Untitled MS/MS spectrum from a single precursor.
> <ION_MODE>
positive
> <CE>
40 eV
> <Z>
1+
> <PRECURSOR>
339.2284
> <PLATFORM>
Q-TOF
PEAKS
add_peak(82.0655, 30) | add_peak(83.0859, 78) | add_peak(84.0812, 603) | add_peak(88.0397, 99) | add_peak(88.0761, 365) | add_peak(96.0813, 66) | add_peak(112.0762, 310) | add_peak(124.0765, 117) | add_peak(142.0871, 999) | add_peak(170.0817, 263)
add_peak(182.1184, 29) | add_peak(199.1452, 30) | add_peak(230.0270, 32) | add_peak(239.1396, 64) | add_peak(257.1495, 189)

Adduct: [M+H]+
Formula: C18H30N2O4
Smiles: O=C(COC1CCCCC1)N1CCC(C(=O)N2CCOCC2)CC1
